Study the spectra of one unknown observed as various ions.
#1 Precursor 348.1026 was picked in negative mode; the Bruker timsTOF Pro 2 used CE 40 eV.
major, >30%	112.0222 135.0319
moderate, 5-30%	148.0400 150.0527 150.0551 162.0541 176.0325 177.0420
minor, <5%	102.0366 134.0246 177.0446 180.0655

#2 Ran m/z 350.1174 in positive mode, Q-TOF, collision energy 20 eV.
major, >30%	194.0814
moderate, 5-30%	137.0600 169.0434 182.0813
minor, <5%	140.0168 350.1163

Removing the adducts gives 349.1099 from 348.1026 as [M-H]-, 349.1101 from 350.1174 as [M+H]+.
1. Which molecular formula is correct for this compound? C16H19N3O4S
2. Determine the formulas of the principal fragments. from the [M+H]+ precursor, 194.0814 C10H12NO3+, 182.0813 C9H12NO3+, 169.0434 C7H9N2OS+, 137.0600 C8H9O2+
3. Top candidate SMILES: CCc1ncc(C(=O)NCc2ccc(OCC(N)=O)c(OC)c2)s1
4. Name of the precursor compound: N-{[4-(carbamoylmethoxy)-3-methoxyphenyl]methyl}-2-ethyl-1,3-thiazole-5-carboxamide
